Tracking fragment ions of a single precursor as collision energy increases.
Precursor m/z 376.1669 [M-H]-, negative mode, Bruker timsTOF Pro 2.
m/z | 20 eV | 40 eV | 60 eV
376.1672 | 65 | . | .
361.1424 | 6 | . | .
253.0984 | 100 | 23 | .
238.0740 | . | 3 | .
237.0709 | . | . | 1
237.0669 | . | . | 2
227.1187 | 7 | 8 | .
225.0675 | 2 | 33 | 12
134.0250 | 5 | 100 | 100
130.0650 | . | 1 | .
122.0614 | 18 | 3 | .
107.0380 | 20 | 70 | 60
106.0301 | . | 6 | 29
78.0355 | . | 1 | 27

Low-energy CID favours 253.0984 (C15H13N2O2-), whereas high-energy CID favours 134.0250 (C7H4NO2-).
Question: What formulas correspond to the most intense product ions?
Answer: 253.0984 C15H13N2O2-; 225.0675 C13H9N2O2-; 134.0250 C7H4NO2-; 122.0614 C7H8NO-; 107.0380 C6H5NO-; 106.0301 C6H4NO-; 78.0355 C5H4N-
Question: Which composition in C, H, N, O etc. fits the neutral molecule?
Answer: C22H23N3O3
Question: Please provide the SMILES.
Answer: COc1ccc(NC(=O)C2CCCN2C(=O)c2cn(C)c3ccccc23)cc1
Question: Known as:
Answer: N-(4-methoxyphenyl)-1-(1-methyl-1H-indole-3-carbonyl)pyrrolidine-2-carboxamide
